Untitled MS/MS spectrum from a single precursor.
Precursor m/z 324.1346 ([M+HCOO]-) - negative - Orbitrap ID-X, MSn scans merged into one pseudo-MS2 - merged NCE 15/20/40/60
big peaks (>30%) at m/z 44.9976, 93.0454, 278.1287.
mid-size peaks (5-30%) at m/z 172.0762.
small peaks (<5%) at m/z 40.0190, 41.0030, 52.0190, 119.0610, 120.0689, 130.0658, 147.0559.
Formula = C17H17N3O
Class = Organoheterocyclic compounds > Indoles and derivatives > N-alkylindoles
Smiles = Cn1cc(C(=O)C2CCc3nc[nH]c3C2)c2ccccc21
Name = Ramosetron
